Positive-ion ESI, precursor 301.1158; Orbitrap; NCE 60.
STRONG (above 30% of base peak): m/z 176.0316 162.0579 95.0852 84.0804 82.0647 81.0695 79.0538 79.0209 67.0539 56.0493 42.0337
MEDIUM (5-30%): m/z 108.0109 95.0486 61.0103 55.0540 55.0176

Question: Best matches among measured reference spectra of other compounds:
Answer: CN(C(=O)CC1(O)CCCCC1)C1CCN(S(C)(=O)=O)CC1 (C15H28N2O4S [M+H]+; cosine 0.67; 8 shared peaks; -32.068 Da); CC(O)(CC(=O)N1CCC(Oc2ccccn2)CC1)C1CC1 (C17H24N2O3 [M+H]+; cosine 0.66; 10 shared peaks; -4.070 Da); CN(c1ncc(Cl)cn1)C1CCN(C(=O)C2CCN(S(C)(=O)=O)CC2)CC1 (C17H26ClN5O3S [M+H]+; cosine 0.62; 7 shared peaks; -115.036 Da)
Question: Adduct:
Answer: [M+H-H2O]+
Question: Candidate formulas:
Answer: C14H17F3N2O3 (-0.1 ppm), C12H14N8O3 (+0.6 ppm), C15H21F2O3P (-1.7 ppm), C11H18N4O7 (+4.8 ppm); 29 CHNOPSFCl formulas within 5 ppm
Question: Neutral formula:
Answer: C14H17F3N2O3
Question: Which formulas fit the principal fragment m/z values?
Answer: 84.0804 C5H10N+, 82.0647 C5H8N+, 79.0538 C6H7+, 67.0539 C5H7+, 56.0493 C3H6N+
Question: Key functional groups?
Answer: alcohol, urea, benzene ring, piperidine, trifluoromethyl
Question: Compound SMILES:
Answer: CC1(O)CCN(C(=O)Nc2ccc(OC(F)(F)F)cc2)CC1
